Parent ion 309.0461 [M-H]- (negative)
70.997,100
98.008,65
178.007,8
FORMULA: C14H15ClN2O2S
FRAGMENTS: 178.007 C9H5ClNO-; 98.008 C4H4NS-
SMILES: COCC(NC(=O)c1scnc1C)c1ccc(Cl)cc1
INSTRUMENT: Bruker timsTOF Pro 2
COLLISION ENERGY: 40 eV
CCS: 173.1
